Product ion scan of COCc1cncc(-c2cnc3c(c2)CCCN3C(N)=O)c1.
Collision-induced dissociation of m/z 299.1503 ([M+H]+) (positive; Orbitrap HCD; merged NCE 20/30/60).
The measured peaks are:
mz, Abundance
45.033, 10
208.100, 19
223.111, 12
225.127, 33
226.134, 16
251.106, 11
254.093, 26
254.129, 10
256.145, 100
282.124, 84
299.151, 71
